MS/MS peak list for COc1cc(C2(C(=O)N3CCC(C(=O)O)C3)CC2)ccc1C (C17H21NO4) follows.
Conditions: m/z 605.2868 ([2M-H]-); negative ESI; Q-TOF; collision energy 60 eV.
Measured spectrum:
+++ (over 30%) | 131.0862 [C10H11-],146.0737 [C10H10O-],258.1500 [C16H20NO2-],302.1396 [C17H20NO4-]
++ (5 to 30%) | 161.0972 [C11H13O-],270.1134 [C16H16NO3-]
